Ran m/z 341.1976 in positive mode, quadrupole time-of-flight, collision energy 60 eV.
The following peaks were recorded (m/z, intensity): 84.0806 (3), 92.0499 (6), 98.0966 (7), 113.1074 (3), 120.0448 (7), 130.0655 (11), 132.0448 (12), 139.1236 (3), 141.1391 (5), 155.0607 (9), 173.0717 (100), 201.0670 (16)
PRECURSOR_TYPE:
[M+H]+
Deduce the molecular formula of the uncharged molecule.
C19H24N4O2
Write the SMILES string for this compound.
O=C(CCc1nc2ccccc2c(=O)[nH]1)N1CCCN2CCCC2C1
